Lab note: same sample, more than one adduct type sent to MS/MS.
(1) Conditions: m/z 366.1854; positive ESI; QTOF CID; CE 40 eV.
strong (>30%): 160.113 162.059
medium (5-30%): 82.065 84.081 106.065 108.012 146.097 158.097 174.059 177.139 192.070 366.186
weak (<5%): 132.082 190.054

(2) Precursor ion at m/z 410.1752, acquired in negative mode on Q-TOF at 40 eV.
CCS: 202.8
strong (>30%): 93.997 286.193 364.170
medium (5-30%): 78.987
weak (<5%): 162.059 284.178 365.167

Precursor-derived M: 365.1781 from 366.1854 as [M+H]+; 365.1770 from 410.1752 as [M+HCOO]-.
Neutral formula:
C18H27N3O3S
Top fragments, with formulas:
from the [M+H]+ precursor, 177.139 C11H17N2+; 162.059 C6H12NO2S+; 160.113 C11H14N+; 108.012 C2H6NO2S+; 84.081 C5H10N+
What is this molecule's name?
1-methanesulfonyl-N-[(1-phenylpyrrolidin-3-yl)methyl]piperidine-4-carboxamide
Tentative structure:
CS(=O)(=O)N1CCC(C(=O)NCC2CCN(c3ccccc3)C2)CC1
